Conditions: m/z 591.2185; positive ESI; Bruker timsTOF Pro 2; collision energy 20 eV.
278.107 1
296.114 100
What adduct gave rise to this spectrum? [2M+H]+
Give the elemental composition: C15H13N5O2
Ion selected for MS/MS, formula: C30H27N10O4+
What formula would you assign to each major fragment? 296.114 C15H14N5O2+
Molecular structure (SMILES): c1(O)ccncc1NC(=O)c1ccc(-n2cncn2)c(C)c1
